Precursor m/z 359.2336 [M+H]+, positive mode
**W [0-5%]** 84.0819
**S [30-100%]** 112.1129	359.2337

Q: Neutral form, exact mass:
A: 358.2256
Q: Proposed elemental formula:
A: C21H30N2O3
Q: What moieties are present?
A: tertiary amine; benzene ring; pyrrolidine
Q: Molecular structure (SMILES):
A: c1c(OCCN(CC)CC2CCCN2CC)ccc2c(C)cc(=O)oc12
Q: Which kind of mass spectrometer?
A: Bruker timsTOF Pro 2
Q: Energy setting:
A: 20 eV
Q: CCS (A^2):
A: 187.1
